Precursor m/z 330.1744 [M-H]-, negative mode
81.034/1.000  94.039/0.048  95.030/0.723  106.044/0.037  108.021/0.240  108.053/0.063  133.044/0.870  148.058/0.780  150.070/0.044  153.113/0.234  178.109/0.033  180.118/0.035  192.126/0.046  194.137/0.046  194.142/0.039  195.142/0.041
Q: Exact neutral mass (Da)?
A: 331.1808
Q: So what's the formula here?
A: C17H22FN5O
Q: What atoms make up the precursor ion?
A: C17H21FN5O-
Q: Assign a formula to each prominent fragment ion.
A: 178.109 C8H12N5-, 148.058 C9H7FN-, 133.044 C9H6F-, 108.021 C4H2N3O-, 95.030 C6H4F-, 94.039 C4H4N3-
Q: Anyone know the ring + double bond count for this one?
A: 9
Q: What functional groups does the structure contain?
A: tertiary amine; urea; benzene ring; pyrazole; aryl fluoride
Q: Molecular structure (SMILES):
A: CN(C)CCn1cc(NC(=O)NC2CCc3cc(F)ccc32)cn1
Q: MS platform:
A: Bruker timsTOF Pro 2
Q: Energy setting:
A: 40 eV
Q: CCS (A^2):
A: 191.0
